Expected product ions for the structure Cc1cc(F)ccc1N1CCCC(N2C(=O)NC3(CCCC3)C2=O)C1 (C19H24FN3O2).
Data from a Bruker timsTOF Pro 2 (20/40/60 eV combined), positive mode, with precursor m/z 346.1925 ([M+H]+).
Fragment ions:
• 109.045=6 C7H6F+
• 136.056=16 C8H7FN+
• 164.087=10 C10H11FN+
• 177.095=7 C11H12FN+
• 192.119=76 C12H15FN+
• 346.194=100 C19H25FN3O2+
CCS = 181.5
